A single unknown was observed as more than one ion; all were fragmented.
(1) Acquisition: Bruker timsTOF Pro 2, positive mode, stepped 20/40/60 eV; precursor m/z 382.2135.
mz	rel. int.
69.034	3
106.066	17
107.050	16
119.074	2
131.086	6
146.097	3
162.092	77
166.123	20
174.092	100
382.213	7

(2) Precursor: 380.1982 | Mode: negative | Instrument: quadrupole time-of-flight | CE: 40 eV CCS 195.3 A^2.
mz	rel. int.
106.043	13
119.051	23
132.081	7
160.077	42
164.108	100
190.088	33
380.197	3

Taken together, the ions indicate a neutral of 381.2062 from 382.2135 as [M+H]+, 381.2055 from 380.1982 as [M-H]-.
1. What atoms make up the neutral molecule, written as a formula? C22H27N3O3
2. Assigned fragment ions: from the [M+H]+ precursor, 174.092 C11H12NO+; 166.123 C10H16NO+; 162.092 C10H12NO+; 107.050 C7H7O+; 106.066 C7H8N+
3. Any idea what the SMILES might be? CC(CCc1ccc(O)cc1)NC(=O)NCc1ccc(N2CCCC2=O)cc1
